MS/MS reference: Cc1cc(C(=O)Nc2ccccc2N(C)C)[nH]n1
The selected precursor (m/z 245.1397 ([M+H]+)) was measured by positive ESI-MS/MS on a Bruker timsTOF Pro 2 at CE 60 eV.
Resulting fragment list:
77.0394 7 / 107.0607 14 / 109.0401 100 / 119.0611 8 / 122.0844 11 / 168.0688 11 / 169.0765 9 / 183.0920 7
Collision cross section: 154.9
